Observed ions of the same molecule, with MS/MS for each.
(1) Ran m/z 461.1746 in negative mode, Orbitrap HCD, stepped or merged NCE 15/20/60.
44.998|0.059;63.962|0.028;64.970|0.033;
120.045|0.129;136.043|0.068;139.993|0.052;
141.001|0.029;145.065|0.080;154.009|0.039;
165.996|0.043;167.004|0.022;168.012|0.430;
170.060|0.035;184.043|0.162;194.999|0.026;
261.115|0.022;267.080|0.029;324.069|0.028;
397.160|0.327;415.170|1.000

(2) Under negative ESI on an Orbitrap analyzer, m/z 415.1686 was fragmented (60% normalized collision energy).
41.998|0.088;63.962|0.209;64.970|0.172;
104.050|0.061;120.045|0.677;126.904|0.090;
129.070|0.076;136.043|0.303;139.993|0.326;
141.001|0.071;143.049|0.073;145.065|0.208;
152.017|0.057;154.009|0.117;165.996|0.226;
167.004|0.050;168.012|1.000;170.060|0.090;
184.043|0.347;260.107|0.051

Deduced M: 416.1764 from 461.1746 as [M+HCOO]-, 416.1759 from 415.1686 as [M-H]-.
Question: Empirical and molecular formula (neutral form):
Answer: C22H28N2O4S
Question: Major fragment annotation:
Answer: from the [M-H]- precursor, 184.043 C8H10NO2S-; 168.012 C7H6NO2S-; 165.996 C7H4NO2S-; 139.993 C6H4O2S-; 136.043 C4H10NO2S-
Question: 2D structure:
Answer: CCN(CC)S(=O)(=O)c1ccc(CNC(=O)C2(O)CCc3ccccc3C2)cc1
